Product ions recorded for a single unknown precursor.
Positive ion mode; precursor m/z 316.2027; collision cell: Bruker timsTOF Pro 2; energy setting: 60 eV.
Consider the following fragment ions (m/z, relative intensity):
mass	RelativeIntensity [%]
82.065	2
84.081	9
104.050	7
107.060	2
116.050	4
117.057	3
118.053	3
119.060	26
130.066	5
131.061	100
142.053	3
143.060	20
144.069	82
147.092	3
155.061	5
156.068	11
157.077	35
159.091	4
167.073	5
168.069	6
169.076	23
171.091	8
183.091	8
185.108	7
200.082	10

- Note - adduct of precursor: [M+H]+
- Assigned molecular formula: C18H25N3O2
- Please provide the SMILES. CC(C)C(O)CC(=O)N1CCC(c2c[nH]c3ncccc23)CC1
